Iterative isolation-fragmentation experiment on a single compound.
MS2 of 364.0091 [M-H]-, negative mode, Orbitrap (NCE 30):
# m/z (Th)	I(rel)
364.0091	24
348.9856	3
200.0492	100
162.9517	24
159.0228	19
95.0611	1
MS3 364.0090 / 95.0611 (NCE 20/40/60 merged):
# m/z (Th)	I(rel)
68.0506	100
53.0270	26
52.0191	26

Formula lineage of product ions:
C13H13Cl2FN3O2S-, minus C8H6Cl2FNO2S gives C5H7N2-
1. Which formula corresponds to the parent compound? C13H14Cl2FN3O2S
2. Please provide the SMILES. Cc1cnn(C)c1S(=O)(=O)NC(C)c1cc(F)c(Cl)cc1Cl
